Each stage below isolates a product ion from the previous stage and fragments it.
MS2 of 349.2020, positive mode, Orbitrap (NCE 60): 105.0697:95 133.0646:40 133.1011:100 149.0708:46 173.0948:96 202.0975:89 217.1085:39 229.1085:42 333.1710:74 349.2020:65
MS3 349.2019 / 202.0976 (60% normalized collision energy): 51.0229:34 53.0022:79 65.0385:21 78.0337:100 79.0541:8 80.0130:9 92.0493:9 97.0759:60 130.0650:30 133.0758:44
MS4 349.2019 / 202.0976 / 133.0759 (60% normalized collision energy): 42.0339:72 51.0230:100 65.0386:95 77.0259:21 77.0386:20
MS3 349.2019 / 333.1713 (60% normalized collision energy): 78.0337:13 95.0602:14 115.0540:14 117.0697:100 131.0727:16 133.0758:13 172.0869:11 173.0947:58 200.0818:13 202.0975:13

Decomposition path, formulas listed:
C21H25N4O+, minus C10H13N gives C11H12N3O+
C21H25N4O+, minus CH4 gives C20H21N4O+
1. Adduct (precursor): [M+H]+
2. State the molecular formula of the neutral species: C21H24N4O
3. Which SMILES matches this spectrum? Cc1cc(C)n(-c2ccc(C(=O)NCc3ccc(C(C)C)cc3)cn2)n1
4. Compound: 6-(3,5-DIMETHYL-1H-PYRAZOL-1-YL)-N-{[4-(PROPAN-2-YL)PHENYL]METHYL}PYRIDINE-3-CARBOXAMIDE
